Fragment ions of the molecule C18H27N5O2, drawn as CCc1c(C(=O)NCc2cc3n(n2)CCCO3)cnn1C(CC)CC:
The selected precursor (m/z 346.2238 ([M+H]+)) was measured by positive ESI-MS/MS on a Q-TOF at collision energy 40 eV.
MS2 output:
Mass|int|label
95.061|2|C5H7N2+
123.056|100|C6H7N2O+
137.071|7|C7H9N2O+
193.134|10|C11H17N2O+
Ion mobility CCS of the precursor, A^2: 190.6
